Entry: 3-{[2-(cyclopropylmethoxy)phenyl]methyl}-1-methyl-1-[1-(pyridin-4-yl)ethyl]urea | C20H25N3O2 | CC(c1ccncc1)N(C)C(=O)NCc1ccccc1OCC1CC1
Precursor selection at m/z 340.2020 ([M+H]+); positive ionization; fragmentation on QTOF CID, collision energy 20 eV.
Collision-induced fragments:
340.202 [100] <C20H26N3O2+> / 286.155 [20] <C16H20N3O2+> / 161.097 [16] <C11H13O+> / 179.105 [15] / 180.113 [9] <C9H14N3O+> / 135.092 [8] <C8H11N2+> / 119.049 [6] <C8H7O+> / 133.065 [6] <C9H9O+> / 234.161 [3] / 106.066 [3] <C7H8N+> / 107.049 [3] <C7H7O+> / 285.148 [3] <C16H19N3O2+> / 192.113 [3] <C10H14N3O+>
CCS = 185.5
